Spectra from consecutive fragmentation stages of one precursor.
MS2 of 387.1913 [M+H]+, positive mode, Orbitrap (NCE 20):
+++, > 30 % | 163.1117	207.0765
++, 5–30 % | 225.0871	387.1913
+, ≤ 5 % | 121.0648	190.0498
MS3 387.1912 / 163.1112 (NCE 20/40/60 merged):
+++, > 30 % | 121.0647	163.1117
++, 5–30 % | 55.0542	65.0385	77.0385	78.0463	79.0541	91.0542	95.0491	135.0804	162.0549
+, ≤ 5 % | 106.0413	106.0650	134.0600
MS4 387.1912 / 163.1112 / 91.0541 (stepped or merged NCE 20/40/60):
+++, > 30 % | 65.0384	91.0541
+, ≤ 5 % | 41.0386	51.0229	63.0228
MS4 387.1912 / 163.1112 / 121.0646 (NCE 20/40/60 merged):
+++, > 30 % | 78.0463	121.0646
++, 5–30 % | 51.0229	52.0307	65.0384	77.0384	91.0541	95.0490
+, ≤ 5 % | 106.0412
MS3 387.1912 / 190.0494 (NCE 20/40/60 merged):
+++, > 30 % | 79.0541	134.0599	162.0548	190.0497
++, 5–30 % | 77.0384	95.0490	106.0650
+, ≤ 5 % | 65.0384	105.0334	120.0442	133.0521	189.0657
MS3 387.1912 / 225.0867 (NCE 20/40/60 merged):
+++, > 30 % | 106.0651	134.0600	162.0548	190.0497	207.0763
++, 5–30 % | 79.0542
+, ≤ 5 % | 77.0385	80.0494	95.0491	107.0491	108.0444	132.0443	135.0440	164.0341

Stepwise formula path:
C21H27N2O5+, minus C10H12N2O4 gives C11H15O+, minus C4H8O gives C7H7+
C21H27N2O5+, minus C10H12N2O4 gives C11H15O+, minus C3H6 gives C8H9O+
C21H27N2O5+, minus C11H19NO2 gives C10H8NO3+
C21H27N2O5+, minus C11H14O gives C10H13N2O4+
formula: C21H26N2O5
class: Benzoxazinones
name: Olodaterol
smiles: COc1ccc(CC(C)(C)NCC(O)c2cc(O)cc3c2OCC(=O)N3)cc1
